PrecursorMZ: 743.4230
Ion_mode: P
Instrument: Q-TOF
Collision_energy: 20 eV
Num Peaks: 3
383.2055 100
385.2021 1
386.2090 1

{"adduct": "[2M+Na]+", "formula": "C19H28N4O3", "fragments": "383.2055 C19H28N4NaO3+"}
